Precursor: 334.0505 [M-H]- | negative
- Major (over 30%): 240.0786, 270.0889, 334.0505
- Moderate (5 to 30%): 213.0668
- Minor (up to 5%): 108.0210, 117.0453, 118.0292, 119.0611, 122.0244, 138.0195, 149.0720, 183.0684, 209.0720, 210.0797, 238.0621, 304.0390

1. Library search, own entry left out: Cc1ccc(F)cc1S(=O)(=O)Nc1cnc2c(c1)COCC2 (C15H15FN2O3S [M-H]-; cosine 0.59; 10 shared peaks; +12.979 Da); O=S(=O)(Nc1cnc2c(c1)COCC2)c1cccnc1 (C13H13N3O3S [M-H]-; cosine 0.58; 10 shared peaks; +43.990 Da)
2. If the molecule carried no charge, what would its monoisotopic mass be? 335.0576
3. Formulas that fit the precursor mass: C14H13N3O5S (+0.6 ppm), C7H10F5N7OS (-3.0 ppm), C15H6FN7O2 (+3.2 ppm), C15H9N7OS (-3.4 ppm), C16H15FNO2PS (+9.7 ppm); 94 CHNOPSFCl formulas within 10 ppm
4. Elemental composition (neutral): C14H13N3O5S
5. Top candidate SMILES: O=[N+]([O-])c1ccc(S(=O)(=O)Nc2cnc3c(c2)COCC3)cc1
6. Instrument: Bruker timsTOF Pro 2
7. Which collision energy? 20/40/60 eV combined
8. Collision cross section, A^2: 173.8
